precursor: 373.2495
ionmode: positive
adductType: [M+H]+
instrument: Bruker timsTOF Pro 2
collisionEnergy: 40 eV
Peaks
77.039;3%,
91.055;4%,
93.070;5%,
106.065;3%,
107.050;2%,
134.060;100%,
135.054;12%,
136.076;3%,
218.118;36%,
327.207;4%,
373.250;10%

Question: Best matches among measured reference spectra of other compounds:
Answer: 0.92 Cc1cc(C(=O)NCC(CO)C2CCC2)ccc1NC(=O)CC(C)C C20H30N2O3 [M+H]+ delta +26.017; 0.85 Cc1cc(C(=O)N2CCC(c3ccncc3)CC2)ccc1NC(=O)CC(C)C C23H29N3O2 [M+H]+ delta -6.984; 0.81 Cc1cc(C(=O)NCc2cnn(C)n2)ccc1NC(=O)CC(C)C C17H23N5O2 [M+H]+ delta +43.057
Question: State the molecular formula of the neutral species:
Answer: C22H32N2O3
Question: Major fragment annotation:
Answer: 327.207 C20H27N2O2+, 218.118 C13H16NO2+, 134.060 C8H8NO+, 93.070 C7H9+, 91.055 C7H7+
Question: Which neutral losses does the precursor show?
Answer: C2H6O (ethanol) to 327.207
Question: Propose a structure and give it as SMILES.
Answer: CCOC1CC2(CCN(C(=O)c3ccc(NC(=O)CC(C)C)c(C)c3)C2)C1
